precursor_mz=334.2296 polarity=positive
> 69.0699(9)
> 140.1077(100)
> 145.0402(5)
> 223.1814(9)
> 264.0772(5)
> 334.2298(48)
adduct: [M+H]+
neutral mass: 333.2216
formula: C19H28FN3O
fragments: 223.1814 C13H23N2O+; 140.1077 C8H14NO+; 69.0699 C5H9+
groups: amide, tertiary amine, aniline nitrogen, benzene ring, piperidine, aryl fluoride
smiles: O=C(NCCN1CCC(Nc2ccccc2F)CC1)C1CCCC1
name: N-(2-{4-[(2-fluorophenyl)amino]piperidin-1-yl}ethyl)cyclopentanecarboxamide
instrument: Bruker timsTOF Pro 2
collision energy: stepped 20/40/60 eV
ccs: 188.1
